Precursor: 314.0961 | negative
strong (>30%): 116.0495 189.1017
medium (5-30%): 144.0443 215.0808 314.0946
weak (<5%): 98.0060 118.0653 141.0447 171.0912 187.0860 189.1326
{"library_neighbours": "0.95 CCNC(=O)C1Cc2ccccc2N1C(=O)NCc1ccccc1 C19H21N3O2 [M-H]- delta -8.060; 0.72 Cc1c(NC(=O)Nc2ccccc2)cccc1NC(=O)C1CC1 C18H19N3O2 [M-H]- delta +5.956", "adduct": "[M-H]-", "formula": "C16H17N3O2S", "fragments": "215.0808 C12H11N2O2-, 189.1017 C11H13N2O-, 144.0443 C9H6NO-, 116.0495 C8H6N-, 98.0060 C4H4NS-", "rdbe": "10", "smiles": "CCNC(=O)C1Cc2ccccc2N1C(=O)Nc1cccs1", "instrument": "Orbitrap ID-X", "collision_energy": "merged NCE 15/20/60"}
